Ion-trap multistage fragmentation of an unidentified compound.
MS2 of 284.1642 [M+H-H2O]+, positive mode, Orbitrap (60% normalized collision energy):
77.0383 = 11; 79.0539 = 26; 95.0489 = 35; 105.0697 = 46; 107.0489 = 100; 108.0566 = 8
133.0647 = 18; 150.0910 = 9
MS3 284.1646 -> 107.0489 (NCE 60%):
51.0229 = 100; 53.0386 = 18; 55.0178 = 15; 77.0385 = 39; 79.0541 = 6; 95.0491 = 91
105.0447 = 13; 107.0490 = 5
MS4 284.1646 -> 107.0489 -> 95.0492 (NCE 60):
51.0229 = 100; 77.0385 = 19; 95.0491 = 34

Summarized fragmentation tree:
C18H22NO2+ -(C11H15NO)-> C7H7O+ -(C)-> C6H7O+
1. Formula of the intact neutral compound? C18H23NO3
2. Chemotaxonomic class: Benzenoids > Benzene and substituted derivatives > Phenylpropanes
3. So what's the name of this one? isoxsuprine
4. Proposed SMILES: CC(COc1ccccc1)NC(C)C(O)c1ccc(O)cc1
